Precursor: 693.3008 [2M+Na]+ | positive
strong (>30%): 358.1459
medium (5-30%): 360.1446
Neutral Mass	335.1555
Formula	C18H25NO3S
Fragments	358.1459 C18H25NNaO3S+
Instrument	Bruker timsTOF Pro 2
Collision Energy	40 eV
Ccs	273.1
